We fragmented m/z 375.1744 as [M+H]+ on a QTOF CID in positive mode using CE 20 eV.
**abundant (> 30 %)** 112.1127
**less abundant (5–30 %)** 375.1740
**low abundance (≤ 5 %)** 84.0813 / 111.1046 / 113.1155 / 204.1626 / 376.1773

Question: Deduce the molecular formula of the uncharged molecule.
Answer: C20H26N2O3S
Question: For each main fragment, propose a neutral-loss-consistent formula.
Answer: 112.1127 C7H14N+
Question: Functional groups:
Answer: methoxy, tertiary amine, aniline nitrogen, sulfonamide, benzene ring, piperidine
Question: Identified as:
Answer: N-(1-ethylpiperidin-4-yl)-2-methoxy-N-phenylbenzene-1-sulfonamide
Question: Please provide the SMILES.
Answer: CCN1CCC(N(c2ccccc2)S(=O)(=O)c2ccccc2OC)CC1
